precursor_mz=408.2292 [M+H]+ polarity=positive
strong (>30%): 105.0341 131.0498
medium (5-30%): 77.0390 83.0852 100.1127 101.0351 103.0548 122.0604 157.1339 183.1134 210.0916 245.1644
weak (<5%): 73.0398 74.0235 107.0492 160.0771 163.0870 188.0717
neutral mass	407.2209
formula	C24H29N3O3
precursor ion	C24H30N3O3+
diagnostic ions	105.0341 = benzoyl; 77.0390 = phenyl
groups	amide, benzene ring
smiles	O=C(CC(NC(=O)c1ccccc1)c1ccccc1)NCC(=O)NC1CCCCC1
instrument	Bruker timsTOF Pro 2
collision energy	40 eV
ccs	214.7
